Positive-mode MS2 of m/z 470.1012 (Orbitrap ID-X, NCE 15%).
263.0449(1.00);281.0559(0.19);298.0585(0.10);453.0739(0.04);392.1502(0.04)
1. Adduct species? [M+NH4]+
2. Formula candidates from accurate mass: C10H16F4N8O4S2 (+0.4 ppm), C20H18F2N2O4S2 (-0.5 ppm), C14H24Cl2F2N4O2S2 (-2.7 ppm); 206 CHNOPSFCl formulas within 5 ppm
3. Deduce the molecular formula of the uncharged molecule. C20H18F2N2O4S2
4. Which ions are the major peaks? 453.0739 C20H19F2N2O4S2+
5. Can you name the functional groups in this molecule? aniline nitrogen; sulfonamide; benzene ring; aryl fluoride
6. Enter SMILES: Cc1ccc(S(=O)(=O)Nc2cc(F)c(F)cc2NS(=O)(=O)c2ccc(C)cc2)cc1
